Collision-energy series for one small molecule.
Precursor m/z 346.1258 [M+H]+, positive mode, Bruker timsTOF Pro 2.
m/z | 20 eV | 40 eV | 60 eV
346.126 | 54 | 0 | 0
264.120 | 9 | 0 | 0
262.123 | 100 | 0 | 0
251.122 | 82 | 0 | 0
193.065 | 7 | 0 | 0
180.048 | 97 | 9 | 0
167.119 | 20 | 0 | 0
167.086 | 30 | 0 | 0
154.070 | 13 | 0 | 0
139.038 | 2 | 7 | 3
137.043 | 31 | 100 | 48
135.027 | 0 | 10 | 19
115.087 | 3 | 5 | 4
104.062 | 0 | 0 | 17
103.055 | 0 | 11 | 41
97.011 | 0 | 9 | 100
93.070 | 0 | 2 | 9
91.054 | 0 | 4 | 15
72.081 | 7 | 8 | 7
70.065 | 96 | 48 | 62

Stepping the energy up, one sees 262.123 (C10H20N3O3S+) lose its lead to 97.011 (C5H5S+).
{"fragments": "262.123 C10H20N3O3S+, 251.122 C13H19N2OS+, 180.048 C9H10NOS+, 167.119 C9H15N2O+, 154.070 C8H12NS+, 137.043 C8H9S+, 135.027 C8H7S+, 97.011 C5H5S+", "formula": "C14H23N3O3S2", "smiles": "c1ccsc1C1CCCN1C(=O)NCC(C)(C)NS(C)(=O)=O"}
